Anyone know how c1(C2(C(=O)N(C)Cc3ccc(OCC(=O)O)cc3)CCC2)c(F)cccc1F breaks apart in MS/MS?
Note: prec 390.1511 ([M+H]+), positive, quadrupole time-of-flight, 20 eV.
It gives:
mz,Int.
390.1510,13
238.1045,7
226.1043,4
195.0616,2
167.0667,39
165.0551,100
107.0495,3
Collision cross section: 264.6
